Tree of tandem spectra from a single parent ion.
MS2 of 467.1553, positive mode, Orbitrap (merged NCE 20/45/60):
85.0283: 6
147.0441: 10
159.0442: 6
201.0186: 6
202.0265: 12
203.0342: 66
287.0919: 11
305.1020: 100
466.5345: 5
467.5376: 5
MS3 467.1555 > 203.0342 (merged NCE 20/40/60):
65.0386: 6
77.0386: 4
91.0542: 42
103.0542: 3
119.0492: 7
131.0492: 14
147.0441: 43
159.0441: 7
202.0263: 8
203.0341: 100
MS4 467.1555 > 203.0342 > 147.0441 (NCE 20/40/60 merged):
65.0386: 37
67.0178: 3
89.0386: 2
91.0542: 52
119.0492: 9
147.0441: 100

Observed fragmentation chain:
C22H27O11+ -(C11H20O7)-> C11H7O4+ -(C2O2)-> C9H7O2+
Q: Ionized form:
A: [M+H]+
Q: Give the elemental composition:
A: C22H26O11
Q: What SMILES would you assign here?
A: CC(C)(OC1OC(CO)C(O)C(O)C1O)C(O)COc1c2ccoc2cc2oc(=O)ccc12
